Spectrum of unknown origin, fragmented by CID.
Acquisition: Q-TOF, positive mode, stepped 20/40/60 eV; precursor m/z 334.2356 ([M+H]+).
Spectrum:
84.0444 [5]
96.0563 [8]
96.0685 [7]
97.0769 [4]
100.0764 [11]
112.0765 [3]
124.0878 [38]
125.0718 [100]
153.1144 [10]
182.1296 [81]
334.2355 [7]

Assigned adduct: [M+H]+. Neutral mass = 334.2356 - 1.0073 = 333.2283 Da.
15 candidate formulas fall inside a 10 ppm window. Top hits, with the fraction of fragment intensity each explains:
C13H28FN7O2 -1.6 ppm, 100%
C16H27N7O +1.8 ppm, 100%
C14H32N5O2P -3.1 ppm, 100%
C13H31N7OS -8.3 ppm, 100%
C16H32FN3OS +9.9 ppm, 100%
Tie-break: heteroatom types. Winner C16H27N7O (+1.8 ppm, RDBE 7); runner-up C13H28FN7O2 needs more element kinds.
Explaining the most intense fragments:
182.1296 C9H16N3O+, loss of C7H12N4
153.1144 C7H13N4+, loss of C9H15N3O
125.0718 C6H9N2O+, loss of C10H19N5
124.0878 C6H10N3+, loss of C10H18N4O
100.0764 C5H10NO+, loss of C11H18N6; methylene-morpholinium
96.0685 C5H8N2+, loss of C11H20N5O
96.0563 C4H6N3+, loss of C12H22N4O
Fragment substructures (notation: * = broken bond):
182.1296 *C1OCCN(C)C1c1cncn1C
153.1144 *CNCc1nn(CC)nc1C
125.0718 *NCC1OCCN(C)C1*
124.0878 *Cc1nn(CC)nc1C
The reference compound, CCn1nc(C)c(CNCC2OCCN(C)C2c2cncn2C)n1, has the formula C16H27N7O.
